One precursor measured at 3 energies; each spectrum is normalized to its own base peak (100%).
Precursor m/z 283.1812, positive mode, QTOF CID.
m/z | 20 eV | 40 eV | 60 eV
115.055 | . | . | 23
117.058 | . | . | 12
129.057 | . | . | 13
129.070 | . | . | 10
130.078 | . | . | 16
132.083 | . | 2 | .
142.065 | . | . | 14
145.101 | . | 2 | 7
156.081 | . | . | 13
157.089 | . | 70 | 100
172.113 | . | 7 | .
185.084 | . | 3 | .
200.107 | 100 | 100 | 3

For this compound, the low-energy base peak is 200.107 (C13H14NO+) and the high-energy base peak is 157.089 (C11H11N+).
Adduct	[M+H-H2O]+
Fragments	200.107 C13H14NO+; 157.089 C11H11N+; 156.081 C11H10N+; 117.058 C8H7N+
Formula	C18H24N2O2
Smiles	CC(O)C1(NC(=O)c2cc3cc(C(C)(C)C)ccc3[nH]2)CC1
Name	5-tert-butyl-N-[1-(1-hydroxyethyl)cyclopropyl]-1H-indole-2-carboxamide
